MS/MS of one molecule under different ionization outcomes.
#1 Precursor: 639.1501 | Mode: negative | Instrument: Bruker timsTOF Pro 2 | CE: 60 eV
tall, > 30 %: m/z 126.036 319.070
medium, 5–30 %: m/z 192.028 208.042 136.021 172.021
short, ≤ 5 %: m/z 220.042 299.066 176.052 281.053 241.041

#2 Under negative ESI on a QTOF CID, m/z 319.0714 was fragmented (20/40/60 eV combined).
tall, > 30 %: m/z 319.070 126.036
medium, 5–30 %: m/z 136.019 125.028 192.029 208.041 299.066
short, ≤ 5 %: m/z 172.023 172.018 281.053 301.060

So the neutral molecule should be 320.0787 from 639.1501 as [2M-H]-, 320.0787 from 319.0714 as [M-H]-.
Suggest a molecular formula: C13H12F4N2O3
Write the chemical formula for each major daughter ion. from the [M-H]- precursor, 299.066 C13H10F3N2O3-; 208.041 C10H7FNO3-; 126.036 C6H5FNO-; 125.028 C6H4FNO-
In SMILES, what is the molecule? O=C(Nc1cc(F)ccc1O)C1CC(=O)N(CC(F)(F)F)C1
Identity: N-(5-fluoro-2-hydroxyphenyl)-5-oxo-1-(2,2,2-trifluoroethyl)pyrrolidine-3-carboxamide
